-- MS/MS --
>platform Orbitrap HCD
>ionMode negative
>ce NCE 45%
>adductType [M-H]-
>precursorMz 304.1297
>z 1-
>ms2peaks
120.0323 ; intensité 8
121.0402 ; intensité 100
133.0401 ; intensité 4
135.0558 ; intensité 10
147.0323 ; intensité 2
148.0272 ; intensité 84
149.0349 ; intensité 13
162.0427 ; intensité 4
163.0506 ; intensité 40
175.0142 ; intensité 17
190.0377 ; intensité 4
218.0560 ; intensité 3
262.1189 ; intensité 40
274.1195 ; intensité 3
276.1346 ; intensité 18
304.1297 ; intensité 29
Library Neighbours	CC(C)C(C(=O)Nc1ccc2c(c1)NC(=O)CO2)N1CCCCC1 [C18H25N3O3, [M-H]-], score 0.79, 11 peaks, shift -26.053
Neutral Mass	305.1376
Candidate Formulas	C11H23F3NO3P (+0.7 ppm), C13H21F2N3OS (-1.2 ppm), C15H19N3O4 (-1.9 ppm); 13 CHNOPSFCl formulas within 5 ppm
Formula	C15H19N3O4
Smiles	O1CCC(C(N)C(=O)Nc2ccc3c(c2)OCC(=O)N3)CC1
